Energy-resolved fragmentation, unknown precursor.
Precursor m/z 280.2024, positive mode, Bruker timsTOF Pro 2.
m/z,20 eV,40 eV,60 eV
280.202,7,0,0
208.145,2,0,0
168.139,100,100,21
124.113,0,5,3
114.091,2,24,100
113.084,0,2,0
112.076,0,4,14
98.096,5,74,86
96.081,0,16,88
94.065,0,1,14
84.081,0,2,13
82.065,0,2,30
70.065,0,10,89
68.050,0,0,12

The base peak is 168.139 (C10H18NO+) when the collision energy is low and 114.091 (C6H12NO+) when it is high.
1. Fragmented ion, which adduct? [M+H]+
2. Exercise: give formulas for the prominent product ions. 168.139 C10H18NO+; 114.091 C6H12NO+; 112.076 C6H10NO+; 98.096 C6H12N+; 96.081 C6H10N+; 94.065 C6H8N+; 84.081 C5H10N+; 82.065 C5H8N+
3. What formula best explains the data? C15H25N3O2
4. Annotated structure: CC(C)c1nc(C2CCCN2CCOCC2CC2)no1
